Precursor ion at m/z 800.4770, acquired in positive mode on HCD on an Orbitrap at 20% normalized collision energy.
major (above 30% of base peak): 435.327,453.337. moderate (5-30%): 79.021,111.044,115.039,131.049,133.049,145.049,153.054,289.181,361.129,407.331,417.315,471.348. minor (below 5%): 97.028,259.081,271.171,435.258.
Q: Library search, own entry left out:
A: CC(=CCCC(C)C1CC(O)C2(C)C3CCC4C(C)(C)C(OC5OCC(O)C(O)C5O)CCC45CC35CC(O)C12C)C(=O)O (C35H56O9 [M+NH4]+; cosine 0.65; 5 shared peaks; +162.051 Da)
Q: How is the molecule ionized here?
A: [M+NH4]+
Q: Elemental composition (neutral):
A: C41H66O14
Q: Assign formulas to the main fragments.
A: 453.337 C30H45O3+, 435.327 C30H43O2+, 417.315 C30H41O+, 407.331 C29H43O+, 153.054 C8H9O3+, 145.049 C6H9O4+, 133.049 C5H9O4+, 115.039 C5H7O3+
Q: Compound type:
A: Steroidal glycosides
Q: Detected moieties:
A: carboxylic acid, alcohol, glycoside, steroid-type tetracycle
Q: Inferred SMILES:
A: O=C(O)C(C)=CCCC(C)C1CC(O)C2(C)C3CCC4C(C)(C)C(OC5OCC(O)C(O)C5OC5OC(CO)C(O)C(O)C5O)CCC45CC35CC(O)C12C
